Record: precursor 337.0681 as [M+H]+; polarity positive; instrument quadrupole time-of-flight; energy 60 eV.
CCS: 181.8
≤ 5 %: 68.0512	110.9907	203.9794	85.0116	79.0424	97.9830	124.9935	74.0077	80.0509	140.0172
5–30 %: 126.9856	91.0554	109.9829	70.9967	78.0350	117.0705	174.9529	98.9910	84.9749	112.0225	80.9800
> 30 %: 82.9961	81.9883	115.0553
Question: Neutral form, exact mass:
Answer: 336.0602
Question: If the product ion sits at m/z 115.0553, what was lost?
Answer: C6H10N2O3S2
Question: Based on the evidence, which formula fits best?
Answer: C15H16N2O3S2
Question: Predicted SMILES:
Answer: CNS(=O)(=O)c1csc(C(=O)NC2(c3ccccc3)CC2)c1
Question: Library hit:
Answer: 4-(methylsulfamoyl)-N-(1-phenylcyclopropyl)thiophene-2-carboxamide
